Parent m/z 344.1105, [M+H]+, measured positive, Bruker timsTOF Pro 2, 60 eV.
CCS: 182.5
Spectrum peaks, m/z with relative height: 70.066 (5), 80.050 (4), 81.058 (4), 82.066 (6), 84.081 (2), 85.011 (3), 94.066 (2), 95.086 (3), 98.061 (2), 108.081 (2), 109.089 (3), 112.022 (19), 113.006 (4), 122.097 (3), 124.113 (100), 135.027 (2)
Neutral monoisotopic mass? 343.1024. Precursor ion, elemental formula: C14H22N3O3S2+. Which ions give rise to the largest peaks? 124.113 C8H14N+; 112.022 C5H6NS+; 82.066 C5H8N+; 80.050 C5H6N+; 70.066 C4H8N+. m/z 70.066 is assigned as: C4H8N+. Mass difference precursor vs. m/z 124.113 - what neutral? C6H8N2O3S2. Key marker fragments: 70.066 = pyrrolinium (proline/pyrrolidine immonium). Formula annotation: C14H21N3O3S2. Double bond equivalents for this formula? 6. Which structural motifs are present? amide, tertiary amine, sulfonamide, pyrrolidine, thiophene. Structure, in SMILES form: C1(C(C(=O)NCc2ccc(S(N)(=O)=O)s2)N2CCCC2)CC1.
